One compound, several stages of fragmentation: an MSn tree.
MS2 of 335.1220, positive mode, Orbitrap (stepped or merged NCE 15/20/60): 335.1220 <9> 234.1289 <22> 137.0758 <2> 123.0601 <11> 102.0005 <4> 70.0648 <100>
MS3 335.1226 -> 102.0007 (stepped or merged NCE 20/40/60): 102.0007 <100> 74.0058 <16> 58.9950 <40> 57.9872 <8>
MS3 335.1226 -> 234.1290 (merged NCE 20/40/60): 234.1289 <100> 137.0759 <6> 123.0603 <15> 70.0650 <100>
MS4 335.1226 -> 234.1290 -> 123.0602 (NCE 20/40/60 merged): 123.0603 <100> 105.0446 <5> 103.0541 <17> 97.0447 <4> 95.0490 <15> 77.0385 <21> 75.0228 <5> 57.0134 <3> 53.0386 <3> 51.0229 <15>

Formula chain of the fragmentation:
C17H20FN2O2S+ -(C14H16FNO)-> C3H4NOS+
C17H20FN2O2S+ -(C3H3NOS)-> C14H17FNO+ -(C6H9NO)-> C8H8F+
ADDUCT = [M+H]+
FORMULA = C17H19FN2O2S
SMILES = Cc1ccc(CCC(=O)N2CCC(Oc3nccs3)C2)cc1F
NAME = 3-(3-fluoro-4-methylphenyl)-1-[3-(1,3-thiazol-2-yloxy)pyrrolidin-1-yl]propan-1-one
